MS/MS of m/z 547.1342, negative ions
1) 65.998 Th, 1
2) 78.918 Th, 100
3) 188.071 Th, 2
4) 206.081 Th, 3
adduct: [M-H]-
formula: C28H29BrN4O3
fragments: 78.918 Br-
smiles: CCOC(=O)C(Cc1ccc(Nc2nccc3ccncc23)cc1)NC1=C(Br)C(=O)C12CCCCC2
name: Zaurategrast ethyl ester
instrument: Orbitrap ID-X
collision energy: NCE 60%
